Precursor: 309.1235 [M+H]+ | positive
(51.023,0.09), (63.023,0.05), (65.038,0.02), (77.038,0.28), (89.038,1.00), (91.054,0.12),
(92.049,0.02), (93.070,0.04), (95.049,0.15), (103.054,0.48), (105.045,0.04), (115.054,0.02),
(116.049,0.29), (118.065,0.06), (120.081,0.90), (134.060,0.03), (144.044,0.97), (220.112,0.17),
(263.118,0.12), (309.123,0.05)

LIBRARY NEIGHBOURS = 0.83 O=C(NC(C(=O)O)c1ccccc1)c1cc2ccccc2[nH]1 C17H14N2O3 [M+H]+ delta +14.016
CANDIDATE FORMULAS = C18H16N2O3 (+0.4 ppm), C15H20ClF3O (+2.4 ppm), C13H17ClN6O (+3.2 ppm); 24 CHNOPSFCl formulas within 5 ppm
FORMULA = C18H16N2O3
FRAGMENTS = 144.044 C9H6NO+; 120.081 C8H10N+; 89.038 C7H5+
DIAGNOSTIC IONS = 120.081 = phenylalanine immonium; 91.054 = benzyl/tropylium; 77.038 = phenyl
SMILES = O=C(NC(Cc1ccccc1)C(=O)O)c1cc2ccccc2[nH]1
INSTRUMENT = Orbitrap ID-X, MSn scans merged into one pseudo-MS2
COLLISION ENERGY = stepped or merged NCE 15/20/40/60
